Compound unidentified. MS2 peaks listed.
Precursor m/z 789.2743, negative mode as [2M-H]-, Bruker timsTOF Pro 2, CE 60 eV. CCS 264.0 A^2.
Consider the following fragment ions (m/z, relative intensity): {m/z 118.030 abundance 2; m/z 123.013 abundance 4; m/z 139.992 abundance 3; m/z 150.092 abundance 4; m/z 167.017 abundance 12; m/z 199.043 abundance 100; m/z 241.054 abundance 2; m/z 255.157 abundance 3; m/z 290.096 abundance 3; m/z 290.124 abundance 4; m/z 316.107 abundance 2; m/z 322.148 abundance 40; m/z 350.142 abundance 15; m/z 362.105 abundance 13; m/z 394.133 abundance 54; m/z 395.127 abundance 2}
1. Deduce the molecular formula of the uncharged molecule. C19H25NO6S
2. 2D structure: COCCS(=O)(=O)c1ccc(C(=O)N2C(C(=O)O)CC3CCCCC32)cc1
